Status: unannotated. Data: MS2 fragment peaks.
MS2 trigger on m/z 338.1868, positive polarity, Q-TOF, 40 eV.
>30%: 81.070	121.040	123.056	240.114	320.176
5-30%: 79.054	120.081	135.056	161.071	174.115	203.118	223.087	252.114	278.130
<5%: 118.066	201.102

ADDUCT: [M+H]+
NEUTRAL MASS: 337.1790
PRECURSOR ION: C20H24N3O2+
FRAGMENTS: 320.176 C20H22N3O+; 240.114 C14H14N3O+; 123.056 C6H7N2O+; 121.040 C6H5N2O+; 81.070 C6H9+
FORMULA: C20H23N3O2
RDBE: 11
GROUPS: amide; alcohol; aniline nitrogen; benzene ring; pyridine
SMILES: O=C(c1ccc(NC2CCCCC2O)nc1)N1CCc2ccccc21
